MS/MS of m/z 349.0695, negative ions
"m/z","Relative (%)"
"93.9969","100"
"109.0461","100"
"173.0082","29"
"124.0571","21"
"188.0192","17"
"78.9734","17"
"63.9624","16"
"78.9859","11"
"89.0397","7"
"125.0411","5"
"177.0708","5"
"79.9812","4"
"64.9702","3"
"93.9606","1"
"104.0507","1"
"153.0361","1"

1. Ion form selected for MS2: [M-H]-
2. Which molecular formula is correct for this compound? C13H19FN2O4S2
3. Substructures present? sulfonamide, benzene ring, piperidine, aryl fluoride
4. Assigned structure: Cc1ccc(S(=O)(=O)N2CCCC(NS(C)(=O)=O)C2)cc1F
5. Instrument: Orbitrap ID-X
6. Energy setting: 60% (normalized)
